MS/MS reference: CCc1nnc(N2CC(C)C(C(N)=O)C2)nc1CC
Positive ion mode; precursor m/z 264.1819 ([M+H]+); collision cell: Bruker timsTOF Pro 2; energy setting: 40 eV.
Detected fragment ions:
82.0652:0.13 C5H8N+
83.0495:0.11 C5H7O+
92.0497:0.44 C6H6N+
94.0526:0.09 C5H6N2+
94.0651:0.08 C6H8N+
95.0499:0.06 C6H7O+
109.0763:0.50 C6H9N2+
111.0917:0.10 C6H11N2+
119.0609:0.11 C7H7N2+
137.0712:0.33
153.1142:0.07 C7H13N4+
165.1143:0.29 C8H13N4+
179.0935:0.06
189.1132:0.06 C10H13N4+
204.1388:0.07
219.1610:0.61 C12H19N4+
229.1451:0.68 C13H17N4+
231.1249:0.06 C12H15N4O+
232.1318:0.14 C12H16N4O+
247.1559:1.00 C13H19N4O+
CCS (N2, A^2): 163.6
